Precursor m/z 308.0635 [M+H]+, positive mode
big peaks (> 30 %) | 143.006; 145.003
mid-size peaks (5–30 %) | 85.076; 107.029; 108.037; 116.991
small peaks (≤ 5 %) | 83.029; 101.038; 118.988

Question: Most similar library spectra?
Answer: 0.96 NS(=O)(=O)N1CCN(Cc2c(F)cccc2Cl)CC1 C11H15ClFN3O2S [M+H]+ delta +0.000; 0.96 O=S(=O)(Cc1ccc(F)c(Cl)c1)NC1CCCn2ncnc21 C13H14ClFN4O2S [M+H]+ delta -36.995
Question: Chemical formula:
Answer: C11H15ClFN3O2S
Question: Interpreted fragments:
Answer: 143.006 C7H5ClF+; 108.037 C7H5F+; 107.029 C7H4F+; 85.076 C4H9N2+
Question: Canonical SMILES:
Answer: NS(=O)(=O)N1CCN(Cc2cc(F)ccc2Cl)CC1
Question: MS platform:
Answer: Bruker timsTOF Pro 2
Question: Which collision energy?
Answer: 60 eV
Question: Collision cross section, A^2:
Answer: 163.2
